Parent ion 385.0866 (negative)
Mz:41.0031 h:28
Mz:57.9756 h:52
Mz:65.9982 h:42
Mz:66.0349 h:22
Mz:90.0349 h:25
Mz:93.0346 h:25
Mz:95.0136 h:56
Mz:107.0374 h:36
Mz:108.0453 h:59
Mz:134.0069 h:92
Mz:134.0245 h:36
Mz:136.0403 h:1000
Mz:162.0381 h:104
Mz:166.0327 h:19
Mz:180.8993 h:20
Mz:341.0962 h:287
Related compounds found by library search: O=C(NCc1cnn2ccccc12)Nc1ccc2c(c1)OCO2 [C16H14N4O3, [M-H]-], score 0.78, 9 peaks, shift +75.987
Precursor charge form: [M-H]-
Monoisotopic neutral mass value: 386.0936
Formulas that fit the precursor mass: C11H20ClFN6O4S (-0.1 ppm), C19H18N2O5S (+0.6 ppm), C16H25ClF2O2S2 (-3.6 ppm); 89 CHNOPSFCl formulas within 5 ppm
Which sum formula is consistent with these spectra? C19H18N2O5S
Annotate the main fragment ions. 341.0962 C18H17N2O3S-, 162.0381 C9H8NS-, 136.0403 C7H6NO2-, 134.0245 C7H4NO2-, 134.0069 C7H4NS-, 108.0453 C6H6NO-, 107.0374 C6H5NO-, 65.9982 C3NO-
Count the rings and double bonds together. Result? 12
Structure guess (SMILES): CSc1ccccc1C(=O)NCC1CN(c2ccc3c(c2)OCO3)C(=O)O1
Which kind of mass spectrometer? Orbitrap ID-X, MSn scans merged into one pseudo-MS2
Which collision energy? NCE 15/20/40/60 merged
